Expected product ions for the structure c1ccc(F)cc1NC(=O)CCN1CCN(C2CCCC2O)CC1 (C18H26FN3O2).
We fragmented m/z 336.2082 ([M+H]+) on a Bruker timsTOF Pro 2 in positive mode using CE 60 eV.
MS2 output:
m/z 67.054, rel 24, assignment C5H7+
m/z 70.065, rel 67, assignment C4H8N+
m/z 82.065, rel 87, assignment C5H8N+
m/z 83.061, rel 18, assignment C4H7N2+
m/z 96.081, rel 18, assignment C6H10N+
m/z 97.076, rel 55, assignment C5H9N2+
m/z 98.084, rel 100, assignment C5H10N2+
m/z 108.081, rel 41, assignment C7H10N+
m/z 122.097, rel 33, assignment C8H12N+
m/z 126.091, rel 38, assignment C7H12NO+
m/z 140.107, rel 40, assignment C8H14NO+
m/z 165.139, rel 55, assignment C10H17N2+
